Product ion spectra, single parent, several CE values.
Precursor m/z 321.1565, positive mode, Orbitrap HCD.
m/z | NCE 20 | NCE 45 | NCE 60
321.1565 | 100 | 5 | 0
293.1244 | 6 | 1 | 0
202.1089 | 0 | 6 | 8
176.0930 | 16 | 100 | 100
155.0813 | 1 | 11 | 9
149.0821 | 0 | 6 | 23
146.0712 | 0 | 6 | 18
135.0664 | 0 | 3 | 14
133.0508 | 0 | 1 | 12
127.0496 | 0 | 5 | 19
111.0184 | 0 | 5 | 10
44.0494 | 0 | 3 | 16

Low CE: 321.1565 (C16H17N8+) most intense. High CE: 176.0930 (C8H10N5+) most intense.
- What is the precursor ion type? [M+H]+
- Neutral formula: C16H16N8
- What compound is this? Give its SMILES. Cn1cnc2c(N3CCN(c4cnccc4C#N)CC3)ncnc21
- Any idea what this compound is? 3-[4-(9-methyl-9H-purin-6-yl)piperazin-1-yl]pyridine-4-carbonitrile
